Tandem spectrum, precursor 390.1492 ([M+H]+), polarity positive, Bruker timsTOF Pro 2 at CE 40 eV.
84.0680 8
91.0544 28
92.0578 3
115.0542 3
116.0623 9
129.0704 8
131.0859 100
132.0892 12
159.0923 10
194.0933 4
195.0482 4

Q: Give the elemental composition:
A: C19H23N3O4S
Q: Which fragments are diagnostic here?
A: 91.0544 = benzyl/tropylium
Q: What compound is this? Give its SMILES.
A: Cc1cc(C(=O)N2CCN(S(=O)(=O)c3ccc4c(c3)CCCC4)CC2)on1
